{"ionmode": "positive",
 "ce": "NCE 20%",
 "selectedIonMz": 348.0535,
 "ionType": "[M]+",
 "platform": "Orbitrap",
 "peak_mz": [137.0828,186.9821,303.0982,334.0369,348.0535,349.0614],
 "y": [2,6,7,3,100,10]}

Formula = C16H14Cl2N4O
Smiles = CN(C)c1ccc(NC(=O)c2cn3cc(Cl)cc(Cl)c3n2)cc1
